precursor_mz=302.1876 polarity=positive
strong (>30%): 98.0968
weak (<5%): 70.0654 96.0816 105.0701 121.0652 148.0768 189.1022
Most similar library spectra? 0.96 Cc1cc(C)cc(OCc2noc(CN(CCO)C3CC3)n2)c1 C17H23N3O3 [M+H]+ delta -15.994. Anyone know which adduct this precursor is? [M+H]+. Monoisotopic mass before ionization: 301.1790. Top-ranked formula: C17H23N3O2. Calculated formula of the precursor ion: C17H24N3O2+. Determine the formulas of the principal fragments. 98.0968 C6H12N+. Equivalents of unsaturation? 8. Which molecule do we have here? N-({3-[(3,5-dimethylphenoxy)methyl]-1,2,4-oxadiazol-5-yl}methyl)-N-methylcyclobutanamine. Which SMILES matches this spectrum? Cc1cc(C)cc(OCc2noc(CN(C)C3CCC3)n2)c1. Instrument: Bruker timsTOF Pro 2. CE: 40 eV. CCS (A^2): 173.2.
